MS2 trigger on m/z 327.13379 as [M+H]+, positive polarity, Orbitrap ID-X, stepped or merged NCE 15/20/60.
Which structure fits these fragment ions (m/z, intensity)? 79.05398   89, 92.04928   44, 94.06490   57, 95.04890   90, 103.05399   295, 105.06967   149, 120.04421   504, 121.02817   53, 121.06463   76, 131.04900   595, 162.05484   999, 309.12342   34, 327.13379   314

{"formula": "C18H18N2O4", "smiles": "CC(=O)Nc1ccc(C(=O)NCCc2ccc(C(=O)O)cc2)cc1"}
